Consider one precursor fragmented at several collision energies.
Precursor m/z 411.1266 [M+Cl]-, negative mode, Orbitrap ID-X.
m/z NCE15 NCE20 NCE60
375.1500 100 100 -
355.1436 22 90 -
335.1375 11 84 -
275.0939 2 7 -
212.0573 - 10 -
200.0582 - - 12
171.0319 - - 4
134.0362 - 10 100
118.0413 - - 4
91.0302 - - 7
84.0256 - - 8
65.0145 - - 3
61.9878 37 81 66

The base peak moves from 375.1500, C16H17F2N8O-, at the lowest energy to 134.0362, C6H4N3O-, at the highest.
- What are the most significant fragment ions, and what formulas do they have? 375.1500 C16H17F2N8O-; 355.1436 C16H16FN8O-; 335.1375 C16H15N8O-; 200.0582 C9H6N5O-; 134.0362 C6H4N3O-
- Which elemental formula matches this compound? C16H18F2N8O
- Structure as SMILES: O=C(Nc1cnn(Cc2nnc3n2CCCC3)c1)c1ccnn1CC(F)F
